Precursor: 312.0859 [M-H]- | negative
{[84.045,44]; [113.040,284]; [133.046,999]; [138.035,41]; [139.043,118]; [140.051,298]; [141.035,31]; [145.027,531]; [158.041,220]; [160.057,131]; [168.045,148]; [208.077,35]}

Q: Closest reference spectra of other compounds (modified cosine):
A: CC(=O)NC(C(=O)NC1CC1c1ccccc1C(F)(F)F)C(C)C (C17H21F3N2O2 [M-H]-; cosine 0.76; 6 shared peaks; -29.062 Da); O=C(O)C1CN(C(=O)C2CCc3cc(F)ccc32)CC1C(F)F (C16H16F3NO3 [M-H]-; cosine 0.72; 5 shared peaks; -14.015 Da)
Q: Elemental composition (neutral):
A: C15H14F3NO3
Q: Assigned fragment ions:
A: 158.041 C10H5FN-, 145.027 C7H4F3-, 140.051 C10H6N-, 133.046 C9H6F-, 113.040 C9H5-
Q: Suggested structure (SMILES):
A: O=C(O)C1(C(=O)NC2CC2c2ccccc2C(F)(F)F)CC1
Q: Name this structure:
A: 1-({2-[2-(trifluoromethyl)phenyl]cyclopropyl}carbamoyl)cyclopropane-1-carboxylic acid
Q: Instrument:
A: Bruker timsTOF Pro 2
Q: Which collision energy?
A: 60 eV
Q: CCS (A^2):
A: 173.8
